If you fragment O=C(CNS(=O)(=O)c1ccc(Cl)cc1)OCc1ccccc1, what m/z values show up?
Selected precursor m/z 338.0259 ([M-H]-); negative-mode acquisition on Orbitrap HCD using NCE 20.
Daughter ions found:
# >30%
174.962 338.025
# 5-30%
189.972 229.967
# <5%
107.050 135.044 166.006
